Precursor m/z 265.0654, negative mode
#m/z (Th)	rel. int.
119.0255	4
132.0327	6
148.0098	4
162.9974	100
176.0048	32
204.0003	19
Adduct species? [M-H]-
Formulas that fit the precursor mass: C6H13F3N2O6 (+0.4 ppm), C12H14N2O3S (+0.6 ppm), C7H15ClN6OS (+3.8 ppm), C8H13F2N4O2P (-6.5 ppm), C12H17ClF2S (+7.2 ppm); 32 CHNOPSFCl formulas within 10 ppm
Identify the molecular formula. C12H14N2O3S
Product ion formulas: 204.0003 C9H4N2O2S-, 176.0048 C8H4N2OS-, 162.9974 C7H3N2OS-, 148.0098 C7H4N2S-, 132.0327 C7H4N2O-
Candidate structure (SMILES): O=C(CSc1nc2cc(OCC)ccc2[nH]1)OC
Assigned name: methyl 2-[(5-ethoxy-1H-1,3-benzodiazol-2-yl)sulfanyl]acetate
Instrument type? Bruker timsTOF Pro 2
Energy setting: 40 eV
CCS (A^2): 164.6
